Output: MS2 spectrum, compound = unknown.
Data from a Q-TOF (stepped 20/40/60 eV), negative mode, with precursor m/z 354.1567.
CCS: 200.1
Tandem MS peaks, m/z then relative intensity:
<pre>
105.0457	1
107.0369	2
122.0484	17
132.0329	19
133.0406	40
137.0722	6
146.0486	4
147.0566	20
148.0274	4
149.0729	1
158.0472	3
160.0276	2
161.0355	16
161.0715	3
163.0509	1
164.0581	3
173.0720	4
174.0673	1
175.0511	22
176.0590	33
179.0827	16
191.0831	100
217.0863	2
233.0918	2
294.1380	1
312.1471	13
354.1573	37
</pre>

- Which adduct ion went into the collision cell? [M-H]-
- What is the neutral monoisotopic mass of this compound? 355.1644
- Precursor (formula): C18H20N5O3-
- Major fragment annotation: 312.1471 C16H18N5O2-, 191.0831 C10H11N2O2-, 179.0827 C9H11N2O2-, 175.0511 C9H7N2O2-, 161.0355 C8H5N2O2-, 147.0566 C8H7N2O-, 137.0722 C7H9N2O-, 133.0406 C7H5N2O-
- m/z 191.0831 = C10H11N2O2-
- What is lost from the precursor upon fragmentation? C2H2O (ketene) to 312.1471
- Deduce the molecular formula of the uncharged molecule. C18H21N5O3
- In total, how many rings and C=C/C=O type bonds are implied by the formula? 11
- Which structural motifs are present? amide, methoxy, aniline nitrogen, benzene ring, pyrazole
- Which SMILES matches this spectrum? COc1ccc(NC(C)=O)c(NCc2cc(-c3cnn(C)c3C)no2)c1
